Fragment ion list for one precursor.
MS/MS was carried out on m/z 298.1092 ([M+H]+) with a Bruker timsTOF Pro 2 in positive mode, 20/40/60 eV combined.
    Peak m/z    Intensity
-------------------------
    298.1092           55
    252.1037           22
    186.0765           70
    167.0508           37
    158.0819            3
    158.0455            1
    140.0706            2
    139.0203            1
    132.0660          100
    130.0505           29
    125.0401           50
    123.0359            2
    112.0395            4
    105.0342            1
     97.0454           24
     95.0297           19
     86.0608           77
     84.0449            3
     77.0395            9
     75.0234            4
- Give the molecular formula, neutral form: C14H16FNO5
- Substructures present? carboxylic acid; amide; benzene ring; morpholine; aryl fluoride
- Any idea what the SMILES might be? O=C(O)C1CN(C(=O)CCOc2ccccc2F)CCO1
